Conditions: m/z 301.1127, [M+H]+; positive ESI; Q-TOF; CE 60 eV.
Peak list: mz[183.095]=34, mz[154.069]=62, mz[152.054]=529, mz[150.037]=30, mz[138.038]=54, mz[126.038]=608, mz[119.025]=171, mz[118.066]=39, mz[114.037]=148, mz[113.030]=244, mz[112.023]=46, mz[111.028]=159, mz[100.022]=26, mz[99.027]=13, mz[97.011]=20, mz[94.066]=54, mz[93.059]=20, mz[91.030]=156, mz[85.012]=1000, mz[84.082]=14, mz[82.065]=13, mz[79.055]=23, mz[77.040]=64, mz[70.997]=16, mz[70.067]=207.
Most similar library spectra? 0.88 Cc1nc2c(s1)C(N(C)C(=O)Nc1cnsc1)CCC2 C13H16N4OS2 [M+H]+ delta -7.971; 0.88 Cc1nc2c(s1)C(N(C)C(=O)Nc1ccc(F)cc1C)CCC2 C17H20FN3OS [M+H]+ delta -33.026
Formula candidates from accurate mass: C12H17FN4O2S (-0.7 ppm), C12H23ClFO3P (-1.0 ppm), C15H16N4OS (+3.1 ppm), C12H14F2N4O3 (+6.8 ppm), C8H13FN10S (+8.3 ppm); 42 CHNOPSFCl formulas within 10 ppm
From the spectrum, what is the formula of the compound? C15H16N4OS
What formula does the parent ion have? C15H17N4OS+
Interpreted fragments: 152.054 C8H10NS+, 126.038 C6H8NS+, 119.025 C6H3N2O+, 114.037 C5H8NS+, 113.030 C5H7NS+, 111.028 C6H7S+, 91.030 C5H3N2+, 70.067 C4H8N+
rdbe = 10
Which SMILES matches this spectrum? Cc1nc2c(s1)C(N(C)C(=O)c1ccc(C#N)[nH]1)CCC2
